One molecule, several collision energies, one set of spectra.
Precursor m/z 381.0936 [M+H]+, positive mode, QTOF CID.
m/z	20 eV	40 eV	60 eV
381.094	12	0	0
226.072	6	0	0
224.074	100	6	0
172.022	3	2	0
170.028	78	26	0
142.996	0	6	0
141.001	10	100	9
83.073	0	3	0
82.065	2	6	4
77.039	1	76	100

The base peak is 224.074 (C11H14NO2S+) when the collision energy is low and 77.039 (C6H5+) when it is high.
{"fragments": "224.074 C11H14NO2S+; 170.028 C7H8NO2S+; 141.001 C6H5O2S+; 77.039 C6H5+", "formula": "C17H20N2O4S2", "smiles": "O=S(=O)(NC1CCN(S(=O)(=O)c2ccccc2)CC1)c1ccccc1"}
